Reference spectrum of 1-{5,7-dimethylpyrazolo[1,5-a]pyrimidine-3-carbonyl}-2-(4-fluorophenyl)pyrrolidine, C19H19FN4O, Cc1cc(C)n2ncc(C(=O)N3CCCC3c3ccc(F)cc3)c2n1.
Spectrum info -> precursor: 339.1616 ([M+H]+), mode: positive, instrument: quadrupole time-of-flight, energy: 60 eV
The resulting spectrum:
174.0670 100 C9H8N3O+
146.0719 27
119.0608 13
78.0339 10 C5H4N+
92.0497 5
105.0448 4
107.0610 3
131.0480 3
